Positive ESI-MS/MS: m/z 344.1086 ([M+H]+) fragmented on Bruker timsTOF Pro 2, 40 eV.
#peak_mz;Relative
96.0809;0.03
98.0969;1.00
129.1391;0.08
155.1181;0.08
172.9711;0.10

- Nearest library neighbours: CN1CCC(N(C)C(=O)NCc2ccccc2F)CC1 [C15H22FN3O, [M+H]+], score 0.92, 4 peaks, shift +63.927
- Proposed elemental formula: C13H22BrN5O
- Anyone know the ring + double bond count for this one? 5
- Structure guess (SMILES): CN(CC1CCCN1C)C(=O)NCc1nn(C)cc1Br
